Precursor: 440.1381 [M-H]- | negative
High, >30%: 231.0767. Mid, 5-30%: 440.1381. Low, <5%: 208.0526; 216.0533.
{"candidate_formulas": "C23H24ClN3O4 (-0.4 ppm), C14H17F6N9O (-1.5 ppm), C13H27N7O6S2 (-2.4 ppm); 106 CHNOPSFCl formulas within 5 ppm", "formula": "C23H24ClN3O4", "precursor_ion": "C23H23ClN3O4-", "smiles": "COc1ccc(-c2ccc(=O)n(CCCC(=O)Nc3cccc(Cl)c3C)n2)cc1OC", "instrument": "Orbitrap ID-X", "collision_energy": "NCE 20%"}
